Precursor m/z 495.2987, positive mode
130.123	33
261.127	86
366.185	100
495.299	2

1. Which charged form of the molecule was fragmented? [M]+
2. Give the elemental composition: C33H39N2O2+
3. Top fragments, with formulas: 366.185 C26H24NO+, 261.127 C19H17O+, 130.123 C7H16NO+
4. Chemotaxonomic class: Benzene and substituted derivatives / Anilides
5. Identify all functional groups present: amide; quaternary ammonium; benzene ring
6. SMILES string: Cc1ccc(-c2ccc3c(c2)C=C(C(=O)Nc2ccc(C[N+](C)(C)C4CCOCC4)cc2)CCC3)cc1
7. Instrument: Orbitrap ID-X
8. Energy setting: NCE 15%
